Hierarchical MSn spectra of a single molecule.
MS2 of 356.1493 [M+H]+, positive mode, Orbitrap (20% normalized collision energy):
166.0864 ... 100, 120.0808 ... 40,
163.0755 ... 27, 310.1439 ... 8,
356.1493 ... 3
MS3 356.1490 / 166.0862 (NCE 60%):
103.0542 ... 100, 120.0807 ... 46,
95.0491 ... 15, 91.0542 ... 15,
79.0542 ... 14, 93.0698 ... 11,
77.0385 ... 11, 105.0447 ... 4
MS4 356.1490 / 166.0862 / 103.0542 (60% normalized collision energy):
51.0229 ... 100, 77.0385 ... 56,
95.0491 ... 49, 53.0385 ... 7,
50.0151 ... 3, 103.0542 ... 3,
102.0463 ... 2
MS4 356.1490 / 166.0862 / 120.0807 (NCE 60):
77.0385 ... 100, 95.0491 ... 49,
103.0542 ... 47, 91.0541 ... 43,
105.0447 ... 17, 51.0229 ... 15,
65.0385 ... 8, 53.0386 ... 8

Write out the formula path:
C20H22NO5+, minus C11H10O3 gives C9H12NO2+, minus CH5NO2 gives C8H7+
C20H22NO5+, minus C11H10O3 gives C9H12NO2+, minus CH2O2 gives C8H10N+
{"formula": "C20H21NO5", "class": "Carboxylic acids and derivatives", "smiles": "O=C(Cc1ccc2c(c1)OCCCO2)NC(Cc1ccccc1)C(=O)O"}
